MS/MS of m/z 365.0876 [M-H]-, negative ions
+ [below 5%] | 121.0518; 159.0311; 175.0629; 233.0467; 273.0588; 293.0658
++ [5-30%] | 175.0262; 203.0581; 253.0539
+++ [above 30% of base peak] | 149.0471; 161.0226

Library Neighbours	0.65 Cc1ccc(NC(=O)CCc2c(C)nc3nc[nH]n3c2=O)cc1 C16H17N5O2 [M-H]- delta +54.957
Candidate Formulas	C16H13F3N4O3 (+2.5 ppm), C16H22ClF2O3P (-3.9 ppm), C13H19F5O4S (+6.7 ppm), C24H15ClN2 (+6.8 ppm), C14H21F2N2O3PS (-8.1 ppm); 141 CHNOPSFCl formulas within 10 ppm
Formula	C16H13F3N4O3
Groups	amide, benzene ring, furan, trifluoromethyl
Smiles	CC(Oc1ccccc1C(F)(F)F)C(=O)Nc1nnc(-c2ccoc2)[nH]1
Instrument	Bruker timsTOF Pro 2
Collision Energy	40 eV
Ccs	183.4
